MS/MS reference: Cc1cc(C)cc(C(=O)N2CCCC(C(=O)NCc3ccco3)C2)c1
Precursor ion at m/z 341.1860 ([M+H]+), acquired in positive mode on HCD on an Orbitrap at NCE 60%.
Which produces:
[133.064,100],
[81.033,35],
[105.070,24],
[123.080,19],
[53.038,5],
[79.054,4],
[121.076,4]
